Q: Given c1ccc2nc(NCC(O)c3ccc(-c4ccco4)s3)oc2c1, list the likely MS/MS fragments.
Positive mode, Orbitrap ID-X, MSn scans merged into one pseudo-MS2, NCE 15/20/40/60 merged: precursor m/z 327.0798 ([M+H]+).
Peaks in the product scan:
# major
309.0693 [C17H13N2O2S+]
# moderate
115.0542; 130.0651; 147.0263 [C9H7S+]; 160.0215 [C9H6NS+]; 175.0214 [C10H7OS+]; 176.0291 [C10H8OS+]; 192.0479 [C10H10NOS+]; 216.0353; 217.0194; 252.0477; 280.0428
# minor
65.0385; 103.0542; 127.0416; 159.0679; 187.0325; 189.0243 [C10H7NOS+]; 223.0451; 292.0430 [C17H10NO2S+]
